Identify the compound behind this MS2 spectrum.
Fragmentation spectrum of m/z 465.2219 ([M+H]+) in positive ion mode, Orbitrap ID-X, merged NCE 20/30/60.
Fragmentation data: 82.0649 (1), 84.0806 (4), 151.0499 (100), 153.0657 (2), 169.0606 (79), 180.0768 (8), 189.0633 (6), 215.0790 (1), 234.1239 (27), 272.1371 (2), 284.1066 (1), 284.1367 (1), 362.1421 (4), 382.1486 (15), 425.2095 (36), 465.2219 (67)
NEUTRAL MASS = 464.2148
FORMULA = C22H27F3N6O2
RDBE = 11
GROUPS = amide, tertiary amine, pyridine, piperidine, piperazine, pyrazole, trifluoromethyl
SMILES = n1cc(C(F)(F)F)ccc1N1CCN(C2CCN(C(=O)c3cc4n(n3)CCCO4)CC2)CC1
